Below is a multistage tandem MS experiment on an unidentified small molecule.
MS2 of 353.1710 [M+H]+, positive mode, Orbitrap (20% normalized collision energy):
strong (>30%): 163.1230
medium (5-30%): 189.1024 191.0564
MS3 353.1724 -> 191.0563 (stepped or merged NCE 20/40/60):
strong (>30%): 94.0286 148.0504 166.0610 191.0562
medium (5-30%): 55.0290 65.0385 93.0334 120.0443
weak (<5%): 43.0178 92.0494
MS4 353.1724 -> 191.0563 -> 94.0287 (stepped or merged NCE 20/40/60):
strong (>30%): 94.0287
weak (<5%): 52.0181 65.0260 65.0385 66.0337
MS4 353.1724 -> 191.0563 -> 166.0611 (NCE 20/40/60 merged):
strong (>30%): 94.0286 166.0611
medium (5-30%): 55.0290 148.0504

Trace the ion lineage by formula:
C18H21N6O2+ -(C10H14N2)-> C8H7N4O2+ -(C3H3N3O)-> C5H4NO+
Chemical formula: C18H20N6O2. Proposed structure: O=C(NCc1nc(-c2ccco2)n[nH]1)N1CCC(c2ccccn2)CC1.
